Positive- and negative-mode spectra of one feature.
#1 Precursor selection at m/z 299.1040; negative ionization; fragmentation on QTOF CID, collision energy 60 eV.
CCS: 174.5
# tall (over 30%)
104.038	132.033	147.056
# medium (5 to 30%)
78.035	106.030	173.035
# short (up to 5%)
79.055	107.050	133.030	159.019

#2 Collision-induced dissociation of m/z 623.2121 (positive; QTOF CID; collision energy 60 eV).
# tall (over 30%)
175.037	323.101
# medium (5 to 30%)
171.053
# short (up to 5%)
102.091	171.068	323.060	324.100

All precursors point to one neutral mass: 300.1113 from 299.1040 as [M-H]-, 300.1114 from 623.2121 as [2M+Na]+.
Question: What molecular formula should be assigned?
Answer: C16H16N2O4
Question: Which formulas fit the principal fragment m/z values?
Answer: from the [2M+Na]+ precursor, 323.101 C16H16N2NaO4+; 175.037 C8H8NaO3+; 171.053 C8H8N2NaO+
Question: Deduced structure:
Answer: Cc1nc2cc(NC(=O)C3CC=CCC3C(=O)O)ccc2o1
